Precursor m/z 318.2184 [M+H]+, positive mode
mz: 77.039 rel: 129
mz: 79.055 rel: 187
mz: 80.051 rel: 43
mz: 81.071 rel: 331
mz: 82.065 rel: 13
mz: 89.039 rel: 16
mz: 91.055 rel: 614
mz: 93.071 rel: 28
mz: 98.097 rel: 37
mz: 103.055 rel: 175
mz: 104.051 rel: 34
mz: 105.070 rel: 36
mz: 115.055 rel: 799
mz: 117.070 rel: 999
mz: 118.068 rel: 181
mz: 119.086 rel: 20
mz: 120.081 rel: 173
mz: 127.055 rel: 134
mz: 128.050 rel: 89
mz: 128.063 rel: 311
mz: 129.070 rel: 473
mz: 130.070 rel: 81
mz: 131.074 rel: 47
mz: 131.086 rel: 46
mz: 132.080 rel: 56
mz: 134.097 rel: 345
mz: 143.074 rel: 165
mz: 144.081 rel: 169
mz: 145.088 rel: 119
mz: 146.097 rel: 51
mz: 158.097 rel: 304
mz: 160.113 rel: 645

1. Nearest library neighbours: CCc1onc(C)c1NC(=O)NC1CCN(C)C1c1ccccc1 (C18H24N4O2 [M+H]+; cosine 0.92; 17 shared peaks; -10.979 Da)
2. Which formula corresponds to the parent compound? C18H27N3O2
3. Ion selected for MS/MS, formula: C18H28N3O2+
4. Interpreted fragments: 160.113 C11H14N+; 129.070 C10H9+; 117.070 C9H9+; 115.055 C9H7+; 91.055 C7H7+
5. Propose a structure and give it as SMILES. O=C(NC1CCCCC1O)NC1CCN(C)C1c1ccccc1
6. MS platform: Bruker timsTOF Pro 2
7. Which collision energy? 60 eV
8. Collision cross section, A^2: 181.1
